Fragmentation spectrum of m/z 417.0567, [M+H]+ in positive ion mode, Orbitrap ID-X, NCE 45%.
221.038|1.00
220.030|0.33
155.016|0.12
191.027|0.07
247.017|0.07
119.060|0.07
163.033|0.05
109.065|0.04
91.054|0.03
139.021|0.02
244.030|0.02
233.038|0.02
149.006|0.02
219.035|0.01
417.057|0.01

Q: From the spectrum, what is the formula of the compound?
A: C19H16N2O5S2
Q: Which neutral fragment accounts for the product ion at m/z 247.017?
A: C8H10O2S
Q: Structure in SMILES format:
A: Cc1ccc(S(=O)(=O)CC(=O)Nc2nc(-c3ccc4c(c3)OCO4)cs2)cc1
